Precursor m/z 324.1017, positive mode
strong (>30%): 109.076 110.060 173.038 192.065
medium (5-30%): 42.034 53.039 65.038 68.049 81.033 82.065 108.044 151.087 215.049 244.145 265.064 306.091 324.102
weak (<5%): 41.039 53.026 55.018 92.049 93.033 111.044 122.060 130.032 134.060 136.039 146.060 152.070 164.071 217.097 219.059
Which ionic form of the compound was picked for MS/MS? [M+H]+. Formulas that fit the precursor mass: C14H17N3O4S (+1.4 ppm), C14H15ClFN5O (-1.5 ppm), C17H16F3NS (-3.5 ppm); 34 CHNOPSFCl formulas within 5 ppm. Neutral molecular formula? C14H17N3O4S. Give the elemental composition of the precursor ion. C14H18N3O4S+. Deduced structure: CC1=NS(=O)(=O)NC(C)=C1CCC(=O)Nc1ccc(O)cc1. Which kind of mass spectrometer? Orbitrap ID-X, MSn scans merged into one pseudo-MS2. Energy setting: NCE 20/30/40/60 merged.
